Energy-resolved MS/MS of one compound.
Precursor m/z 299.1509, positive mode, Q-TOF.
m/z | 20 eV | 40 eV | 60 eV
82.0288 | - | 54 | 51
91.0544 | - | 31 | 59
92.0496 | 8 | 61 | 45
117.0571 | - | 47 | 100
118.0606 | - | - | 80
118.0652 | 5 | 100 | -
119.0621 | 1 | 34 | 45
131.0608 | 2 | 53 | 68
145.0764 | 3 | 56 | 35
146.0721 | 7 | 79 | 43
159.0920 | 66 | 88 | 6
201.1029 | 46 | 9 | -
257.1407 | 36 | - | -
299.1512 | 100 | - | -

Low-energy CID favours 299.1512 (C16H19N4O2+), whereas high-energy CID favours 117.0571 (C8H7N+).
ADDUCT	[M+H]+
FRAGMENTS	257.1407 C14H17N4O+; 201.1029 C12H13N2O+; 159.0920 C10H11N2+; 146.0721 C8H8N3+; 145.0764 C9H9N2+; 131.0608 C8H7N2+; 119.0621 C7H7N2+; 118.0652 C8H8N+
FORMULA	C16H18N4O2
SMILES	c1conc1CNC1CC(=O)N(C2CC2)C1c1cccnc1
NAME	(4R,5S)-1-cyclopropyl-4-{[(1,2-oxazol-3-yl)methyl]amino}-5-(pyridin-3-yl)pyrrolidin-2-one
